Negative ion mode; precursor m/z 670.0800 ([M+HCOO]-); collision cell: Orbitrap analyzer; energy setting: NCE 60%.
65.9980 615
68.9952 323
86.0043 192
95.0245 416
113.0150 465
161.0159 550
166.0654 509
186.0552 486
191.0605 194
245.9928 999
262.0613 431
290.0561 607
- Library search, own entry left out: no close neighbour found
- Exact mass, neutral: 625.0815
- Molecular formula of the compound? C26H17ClF9N3O3
- Which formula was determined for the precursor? C27H18ClF9N3O5-
- Major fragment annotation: 95.0245 C4H3N2O-; 68.9952 CF3-; 65.9980 C3NO-
- Which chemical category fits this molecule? Naphthalenecarboxylic acids and derivatives
- Structure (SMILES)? c1(Cl)cc(C(F)(F)F)cc(C2(C(F)(F)F)CC(c3ccc(C(=O)NCC(=O)NCC(F)(F)F)c4ccccc34)=NO2)c1
- Name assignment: Afoxolaner
